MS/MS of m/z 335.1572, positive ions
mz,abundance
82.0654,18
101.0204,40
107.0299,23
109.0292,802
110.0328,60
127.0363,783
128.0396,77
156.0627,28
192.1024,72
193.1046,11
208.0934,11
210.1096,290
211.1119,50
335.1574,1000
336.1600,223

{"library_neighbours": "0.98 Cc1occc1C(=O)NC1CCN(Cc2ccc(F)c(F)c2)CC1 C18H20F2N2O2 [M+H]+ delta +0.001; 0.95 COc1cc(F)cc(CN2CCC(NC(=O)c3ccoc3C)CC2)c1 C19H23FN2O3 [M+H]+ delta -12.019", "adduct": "[M+H]+", "formula": "C18H20F2N2O2", "fragments": "210.1096 C12H14F2N+; 192.1024 C11H14NO2+; 127.0363 C7H5F2+; 109.0292 C6H5O2+", "smiles": "c1cc(C(=O)NC2CCN(Cc3cccc(F)c3F)CC2)c(C)o1", "name": "N-{1-[(2,3-difluorophenyl)methyl]piperidin-4-yl}-2-methylfuran-3-carboxamide", "instrument": "Bruker timsTOF Pro 2", "collision_energy": "stepped 20/40/60 eV", "ccs": "174.5"}
